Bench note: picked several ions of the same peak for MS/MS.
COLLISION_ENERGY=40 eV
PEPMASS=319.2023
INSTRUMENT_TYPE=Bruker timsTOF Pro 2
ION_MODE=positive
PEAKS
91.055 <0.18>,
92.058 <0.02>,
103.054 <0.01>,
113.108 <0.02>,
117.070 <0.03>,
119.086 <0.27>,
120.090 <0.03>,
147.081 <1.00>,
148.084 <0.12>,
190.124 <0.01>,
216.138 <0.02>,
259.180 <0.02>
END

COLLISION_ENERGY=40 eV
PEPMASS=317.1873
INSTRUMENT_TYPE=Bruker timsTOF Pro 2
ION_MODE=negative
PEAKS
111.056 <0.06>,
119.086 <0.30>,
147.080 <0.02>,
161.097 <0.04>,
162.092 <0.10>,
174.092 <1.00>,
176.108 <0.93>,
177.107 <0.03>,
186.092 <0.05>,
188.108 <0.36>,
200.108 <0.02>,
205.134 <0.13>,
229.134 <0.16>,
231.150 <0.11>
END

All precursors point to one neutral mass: 318.1950 from 319.2023 as [M+H]+; 318.1946 from 317.1873 as [M-H]-.
Formula: C18H26N2O3
Fragments: from the [M-H]- precursor, 229.134 C14H17N2O-, 188.108 C12H14NO-, 176.108 C11H14NO-, 174.092 C11H12NO-, 119.086 C9H11-
Smiles: CC(C)c1cccc(C(=O)N2CCN(C(C)CC(=O)O)CC2)c1
